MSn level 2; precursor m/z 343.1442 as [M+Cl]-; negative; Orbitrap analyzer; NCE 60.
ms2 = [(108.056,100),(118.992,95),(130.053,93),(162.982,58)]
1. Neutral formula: C17H20N6
2. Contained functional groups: tertiary amine, benzene ring, piperazine, imidazole, pyrimidine
3. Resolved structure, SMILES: Cc1nccc(N2CCN(Cc3nc4ccccc4[nH]3)CC2)n1
